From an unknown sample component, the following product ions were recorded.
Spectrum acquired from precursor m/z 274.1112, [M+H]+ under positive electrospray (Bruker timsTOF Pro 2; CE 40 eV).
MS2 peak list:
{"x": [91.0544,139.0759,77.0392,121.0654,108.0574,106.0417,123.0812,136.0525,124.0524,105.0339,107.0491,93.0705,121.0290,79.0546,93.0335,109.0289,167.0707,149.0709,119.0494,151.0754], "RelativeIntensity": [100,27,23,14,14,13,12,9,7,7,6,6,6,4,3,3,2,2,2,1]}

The [M+H]+ assignment implies a neutral mass of 274.1112 - 1.0073 = 273.1039 Da.
Formula: C12H19NO4S, +1.6 ppm, RDBE 4 (one of 24 candidates at 10 ppm).
With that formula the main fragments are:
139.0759 C8H11O2+, loss of C4H9NO2S
121.0654 C8H9O+, loss of C4H11NO3S
108.0574 C7H8O+, loss of C5H12NO3S
91.0544 C7H7+, loss of C5H13NO4S
77.0392 C6H5+, loss of C6H15NO4S; phenyl
All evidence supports C12H19NO4S with the connectivity CCCNS(=O)(=O)c1cc(OC)c(C)cc1OC.
